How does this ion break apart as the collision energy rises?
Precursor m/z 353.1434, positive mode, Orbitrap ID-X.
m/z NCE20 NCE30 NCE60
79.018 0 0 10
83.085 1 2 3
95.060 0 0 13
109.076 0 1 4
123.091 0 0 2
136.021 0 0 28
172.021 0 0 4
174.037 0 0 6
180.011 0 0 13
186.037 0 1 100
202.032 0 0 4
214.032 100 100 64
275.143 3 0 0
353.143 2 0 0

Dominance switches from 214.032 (C12H8NOS+) to 186.037 (C11H8NS+) across the collision energy range.
- What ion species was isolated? [M+H]+
- Molecular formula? C19H20N4OS
- Which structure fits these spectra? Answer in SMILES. Cc1[nH]ncc1CCCNCc1ccc(-c2nc3ccccc3s2)o1
